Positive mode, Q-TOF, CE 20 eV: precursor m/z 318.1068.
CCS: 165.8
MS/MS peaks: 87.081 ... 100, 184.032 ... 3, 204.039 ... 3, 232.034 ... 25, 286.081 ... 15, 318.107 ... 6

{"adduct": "[M+H]+", "neutral_mass": "317.0987", "formula": "C13H14F3N3O3", "fragments": "286.081 C12H11F3N3O2+, 232.034 C8H5F3N3O2+, 87.081 C5H11O+", "groups": "methoxy, pyridine, trifluoromethyl", "smiles": "CCC(C)(OC)c1nc(-c2ccc(C(F)(F)F)[nH]c2=O)no1"}
